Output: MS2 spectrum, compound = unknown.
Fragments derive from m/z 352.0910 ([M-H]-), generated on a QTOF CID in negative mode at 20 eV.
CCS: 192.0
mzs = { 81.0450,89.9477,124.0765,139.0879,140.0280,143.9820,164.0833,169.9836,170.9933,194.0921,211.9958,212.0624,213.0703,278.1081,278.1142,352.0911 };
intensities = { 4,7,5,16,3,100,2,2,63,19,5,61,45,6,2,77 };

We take [M-H]-, so the intact neutral weighs 352.0910 + 1.0073 = 353.0983 Da.
Taking C14H19N5O2S2 from the 99 candidates at 10 ppm (+0.7 ppm error, RDBE 8).
Main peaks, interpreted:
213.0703 C9H13N2O2S-, loss of C5H5N3S
211.9958 C7H6N3OS2-, loss of C7H12N2O
143.9820 C4H4N2S2-, loss of C10H14N3O2
140.0280 C5H6N3S-, loss of C9H12N2O2S
139.0879 C7H11N2O-, loss of C7H7N3OS2
124.0765 C7H10NO-, loss of C7H8N4OS2
81.0450 C4H5N2-, loss of C10H13N3O2S2
Assign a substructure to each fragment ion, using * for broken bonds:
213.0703 *SCC(=O)Nc1cc(C(C)(C)C)no1
211.9958 *C(=O)CSc1nnc(NC2CC2)s1
140.0280 *c1nnc(NC2CC2)s1
139.0879 *Nc1cc(C(C)(C)C)no1
The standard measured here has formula C14H19N5O2S2 and structure CC(C)(C)c1cc(NC(=O)CSc2nnc(NC3CC3)s2)on1.
